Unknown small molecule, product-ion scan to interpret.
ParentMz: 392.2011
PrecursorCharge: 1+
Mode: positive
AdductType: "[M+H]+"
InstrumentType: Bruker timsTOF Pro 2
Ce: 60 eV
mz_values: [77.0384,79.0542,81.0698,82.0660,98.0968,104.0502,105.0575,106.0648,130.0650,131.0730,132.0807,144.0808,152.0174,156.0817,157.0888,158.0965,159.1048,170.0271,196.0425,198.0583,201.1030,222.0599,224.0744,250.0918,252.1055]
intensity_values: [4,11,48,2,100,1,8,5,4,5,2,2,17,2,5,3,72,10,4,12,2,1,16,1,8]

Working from [M+H]+: M = 392.2011 - 1.0073 = 391.1938 Da.
Accurate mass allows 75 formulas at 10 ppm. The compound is C20H29N3O3S (+2.2 ppm, 8 rings plus double bonds).
Explaining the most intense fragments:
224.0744 C11H14NO2S+, loss of C9H16N2O
159.1048 C11H13N+, loss of C9H17N2O3S
152.0174 C7H6NOS+, loss of C13H24N2O2
98.0968 C6H12N+, loss of C14H18N2O3S
81.0698 C6H9+, loss of C14H21N3O3S
Fragment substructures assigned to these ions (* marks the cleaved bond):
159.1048 *c1ccc(N2CCC(*)CC2)cc1
98.0968 *NC12CCCC1C2
81.0698 *C12CCCC1C2
The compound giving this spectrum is 3-{bicyclo[3.1.0]hexan-1-yl}-1-{1-[4-(ethanesulfonyl)phenyl]piperidin-4-yl}urea, C20H29N3O3S, SMILES CCS(=O)(=O)c1ccc(N2CCC(NC(=O)NC34CCCC3C4)CC2)cc1.
The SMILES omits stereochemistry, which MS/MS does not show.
